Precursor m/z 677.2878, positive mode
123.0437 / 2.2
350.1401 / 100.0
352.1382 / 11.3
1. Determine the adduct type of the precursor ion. [2M+Na]+
2. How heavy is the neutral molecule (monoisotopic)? 327.1504
3. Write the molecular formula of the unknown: C16H25NO4S
4. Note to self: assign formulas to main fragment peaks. 350.1401 C16H25NNaO4S+
5. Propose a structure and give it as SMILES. Cc1cc(C)c(S(=O)(=O)N(C)CC2(O)CCOCC2)c(C)c1
6. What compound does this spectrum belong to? N-[(4-hydroxyoxan-4-yl)methyl]-N,2,4,6-tetramethylbenzene-1-sulfonamide
7. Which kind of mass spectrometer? Bruker timsTOF Pro 2
8. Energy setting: 60 eV
9. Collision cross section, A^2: 255.3
